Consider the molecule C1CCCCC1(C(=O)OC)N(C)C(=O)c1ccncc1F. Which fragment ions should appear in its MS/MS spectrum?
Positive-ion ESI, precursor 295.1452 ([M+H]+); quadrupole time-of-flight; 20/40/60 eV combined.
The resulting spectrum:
m/z 295.146/1.00 C15H20FN2O3+; 155.062/0.30 C7H8FN2O+; 98.041/0.67 C5H5FN+; 97.033/0.05 C5H4FN+; 81.070/0.15 C6H9+; 79.055/0.04 C6H7+
Collision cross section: 171.1
